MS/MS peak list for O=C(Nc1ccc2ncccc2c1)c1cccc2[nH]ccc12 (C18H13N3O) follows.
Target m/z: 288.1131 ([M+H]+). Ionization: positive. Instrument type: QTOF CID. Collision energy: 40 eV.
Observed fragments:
pico 116.0497 intens. 69 (C8H6N+); pico 118.0656 intens. 4 (C8H8N+); pico 128.0500 intens. 3 (C9H6N+); pico 144.0449 intens. 100 (C9H6NO+); pico 145.0765 intens. 93 (C9H9N2+); pico 146.0604 intens. 42 (C9H8NO+); pico 171.0559 intens. 28 (C10H7N2O+); pico 288.1129 intens. 13 (C18H14N3O+)
